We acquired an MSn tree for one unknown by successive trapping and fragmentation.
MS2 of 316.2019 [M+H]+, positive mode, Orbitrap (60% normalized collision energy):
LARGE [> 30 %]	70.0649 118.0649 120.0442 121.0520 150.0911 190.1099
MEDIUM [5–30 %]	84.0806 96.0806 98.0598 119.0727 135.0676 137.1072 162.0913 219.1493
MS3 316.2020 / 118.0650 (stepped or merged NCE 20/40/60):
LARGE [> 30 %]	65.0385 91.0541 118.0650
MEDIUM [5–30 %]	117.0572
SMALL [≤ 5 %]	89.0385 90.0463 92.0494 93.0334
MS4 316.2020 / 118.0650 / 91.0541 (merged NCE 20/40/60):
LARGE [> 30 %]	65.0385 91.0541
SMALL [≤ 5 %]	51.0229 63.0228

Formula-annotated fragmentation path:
C18H26N3O2+, minus C10H18N2O2 gives C8H8N+, minus CHN gives C7H7+
formula: C18H25N3O2
smiles: COc1ccccc1N1CCN(C2CCN(C3CC3)C2=O)CC1
